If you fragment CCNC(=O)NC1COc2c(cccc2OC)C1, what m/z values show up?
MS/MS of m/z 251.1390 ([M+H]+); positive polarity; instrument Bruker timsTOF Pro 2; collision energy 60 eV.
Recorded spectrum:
77.0388 762 C6H5+
79.0546 181 C6H7+
91.0547 436 C7H7+
94.0417 367 C6H6O+
102.0468 86 C8H6+
103.0547 999 C8H7+
105.0343 46 C7H5O+
105.0704 80 C8H9+
107.0500 48 C7H7O+
109.0653 44 C7H9O+
119.0499 105 C8H7O+
120.0572 81 C8H8O+
122.0368 245 C7H6O2+
130.0661 23 C9H8N+
131.0501 68 C9H7O+
135.0812 20 C9H11O+
137.0607 44 C8H9O2+
147.0451 112 C9H7O2+
CCS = 156.5
